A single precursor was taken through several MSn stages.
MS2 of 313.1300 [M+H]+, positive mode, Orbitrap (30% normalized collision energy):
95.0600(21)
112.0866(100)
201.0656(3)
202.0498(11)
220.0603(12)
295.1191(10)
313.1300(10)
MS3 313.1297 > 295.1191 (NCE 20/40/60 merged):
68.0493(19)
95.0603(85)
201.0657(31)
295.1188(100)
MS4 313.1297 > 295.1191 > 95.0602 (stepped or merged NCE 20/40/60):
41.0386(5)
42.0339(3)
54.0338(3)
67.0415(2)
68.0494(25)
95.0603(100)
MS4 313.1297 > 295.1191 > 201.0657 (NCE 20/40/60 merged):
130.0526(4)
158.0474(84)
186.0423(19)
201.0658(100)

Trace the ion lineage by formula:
C16H17N4O3+ -(H2O)-> C16H15N4O2+ -(C11H8N2O2)-> C5H7N2+
C16H17N4O3+ -(H2O)-> C16H15N4O2+ -(C5H6N2)-> C11H9N2O2+
From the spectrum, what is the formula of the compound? C16H16N4O3. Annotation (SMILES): COc1ccc2c(=O)c(C(=O)NCCc3cnc[nH]3)c[nH]c2c1.
